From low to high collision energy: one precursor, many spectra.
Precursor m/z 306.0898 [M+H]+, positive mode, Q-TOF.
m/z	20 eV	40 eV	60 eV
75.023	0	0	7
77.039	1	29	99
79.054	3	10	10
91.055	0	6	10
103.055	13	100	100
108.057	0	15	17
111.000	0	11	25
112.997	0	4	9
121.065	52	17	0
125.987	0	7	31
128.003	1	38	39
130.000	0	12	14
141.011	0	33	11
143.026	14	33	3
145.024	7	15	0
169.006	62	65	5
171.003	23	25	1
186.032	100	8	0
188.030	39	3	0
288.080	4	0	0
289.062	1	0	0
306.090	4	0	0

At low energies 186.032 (C8H9ClNO2+) dominates the spectrum; 103.055 (C8H7+) does so at high energies.
Fragment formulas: 186.032 C8H9ClNO2+; 169.006 C8H6ClO2+; 143.026 C7H8ClO+; 141.011 C7H6ClO+; 128.003 C6H5ClO+; 125.987 C6H3ClO+; 121.065 C8H9O+; 111.000 C6H4Cl+
Deduce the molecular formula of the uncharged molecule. C16H16ClNO3
Identify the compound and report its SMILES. COc1cc(C(=O)NC(CO)c2ccccc2)ccc1Cl
Common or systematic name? 4-chloro-N-(2-hydroxy-1-phenylethyl)-3-methoxybenzamide
